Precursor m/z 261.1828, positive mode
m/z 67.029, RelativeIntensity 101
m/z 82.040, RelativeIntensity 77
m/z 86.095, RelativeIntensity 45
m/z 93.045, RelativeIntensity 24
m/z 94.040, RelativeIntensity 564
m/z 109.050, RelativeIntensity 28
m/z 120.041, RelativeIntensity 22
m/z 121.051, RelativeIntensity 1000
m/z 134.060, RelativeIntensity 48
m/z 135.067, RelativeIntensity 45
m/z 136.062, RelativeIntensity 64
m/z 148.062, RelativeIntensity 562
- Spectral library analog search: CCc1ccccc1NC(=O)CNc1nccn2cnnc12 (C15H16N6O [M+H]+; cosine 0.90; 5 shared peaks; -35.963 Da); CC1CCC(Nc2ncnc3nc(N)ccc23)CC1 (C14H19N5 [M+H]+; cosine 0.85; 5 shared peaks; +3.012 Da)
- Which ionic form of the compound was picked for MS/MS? [M+H]+
- Empirical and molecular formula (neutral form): C13H20N6
- Which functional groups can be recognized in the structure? tertiary amine
- Assigned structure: CCN1CCCN(c2nccn3cnnc23)C(C)C1
- Instrument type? Bruker timsTOF Pro 2
- Collision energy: 60 eV
- Collision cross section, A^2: 155.0
